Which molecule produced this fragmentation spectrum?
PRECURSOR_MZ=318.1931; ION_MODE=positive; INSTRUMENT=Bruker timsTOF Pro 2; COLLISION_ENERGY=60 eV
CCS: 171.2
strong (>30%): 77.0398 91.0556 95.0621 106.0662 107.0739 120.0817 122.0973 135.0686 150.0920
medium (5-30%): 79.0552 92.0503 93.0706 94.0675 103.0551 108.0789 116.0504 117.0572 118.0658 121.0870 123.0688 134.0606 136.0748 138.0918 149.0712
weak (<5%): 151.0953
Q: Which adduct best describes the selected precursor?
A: [M+H]+
Q: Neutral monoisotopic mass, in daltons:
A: 317.1852
Q: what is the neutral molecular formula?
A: C16H23N5O2
Q: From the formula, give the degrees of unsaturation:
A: 8
Q: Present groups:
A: methoxy, urea, pyridine, pyrazole
Q: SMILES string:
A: c1(C)cc(C)nc(OC)c1CNC(=O)N(C)Cc1cnn(C)c1
